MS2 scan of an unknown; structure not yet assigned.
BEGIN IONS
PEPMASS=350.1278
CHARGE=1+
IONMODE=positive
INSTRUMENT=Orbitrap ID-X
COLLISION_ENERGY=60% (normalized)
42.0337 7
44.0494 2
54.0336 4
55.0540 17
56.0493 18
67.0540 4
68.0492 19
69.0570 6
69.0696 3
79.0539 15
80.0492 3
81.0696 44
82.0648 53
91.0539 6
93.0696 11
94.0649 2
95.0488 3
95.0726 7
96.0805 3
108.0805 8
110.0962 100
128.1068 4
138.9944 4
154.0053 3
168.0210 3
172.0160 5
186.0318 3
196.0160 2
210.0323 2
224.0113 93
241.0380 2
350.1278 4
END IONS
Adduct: [M+H]+
Neutral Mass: 349.1193
Precursor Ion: C17H21ClN3O3+
Fragments: 224.0113 C10H7ClNO3+, 110.0962 C7H12N+, 82.0648 C5H8N+, 81.0696 C6H9+, 68.0492 C4H6N+
Formula: C17H20ClN3O3
Rdbe: 9
Class: Organoheterocyclic compounds > Benzoxazines > Benzoxazinones
Groups: amide; lactam; tertiary amine; benzene ring; piperidine; aryl chloride
Smiles: CN1C(=O)COc2c(C(=O)NC3CN4CCC3CC4)cc(Cl)cc21
Name: Azasetron
